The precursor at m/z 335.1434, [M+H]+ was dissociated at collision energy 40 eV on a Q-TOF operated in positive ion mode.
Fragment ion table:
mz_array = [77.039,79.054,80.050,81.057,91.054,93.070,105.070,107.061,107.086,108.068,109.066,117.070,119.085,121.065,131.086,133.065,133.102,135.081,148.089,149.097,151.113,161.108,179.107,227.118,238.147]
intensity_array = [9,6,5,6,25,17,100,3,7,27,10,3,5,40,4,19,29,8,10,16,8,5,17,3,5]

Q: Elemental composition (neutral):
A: C17H22N2O3S
Q: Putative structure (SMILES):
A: c1(C(C)C)cc(S(=O)(=O)Nc2cccc(C)n2)c(OC)cc1C
Q: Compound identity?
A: 2-methoxy-4-methyl-N-(6-methylpyridin-2-yl)-5-(propan-2-yl)benzene-1-sulfonamide
